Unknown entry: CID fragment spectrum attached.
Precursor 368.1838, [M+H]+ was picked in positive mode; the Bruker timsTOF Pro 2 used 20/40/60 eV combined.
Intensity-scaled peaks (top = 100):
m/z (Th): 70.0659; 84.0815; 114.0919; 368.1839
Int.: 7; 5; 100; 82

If [M+H]+ is correct, the neutral compound is 368.1838 - 1.0073 = 367.1765 Da.
Accurate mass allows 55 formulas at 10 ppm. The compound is C18H21N7O2 (+2.3 ppm, 12 rings plus double bonds).
Can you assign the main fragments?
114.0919 C6H12NO+, loss of C12H10N6O
84.0815 C5H10N+, loss of C13H12N6O2
70.0659 C4H8N+, loss of C14H14N6O2
Result: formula C18H21N7O2, SMILES O=C(Nc1cnn(CCN2CCOCC2)c1)c1ccc(-n2cnnc2)cc1
Other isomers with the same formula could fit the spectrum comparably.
